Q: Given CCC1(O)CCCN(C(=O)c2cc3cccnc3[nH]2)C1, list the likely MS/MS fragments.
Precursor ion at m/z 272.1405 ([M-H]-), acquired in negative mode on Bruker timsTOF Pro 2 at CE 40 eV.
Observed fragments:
mz_values = np.array([117.0451,174.0541,254.1290])
intensity_values = np.array([100,9,30])
CCS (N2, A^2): 163.6
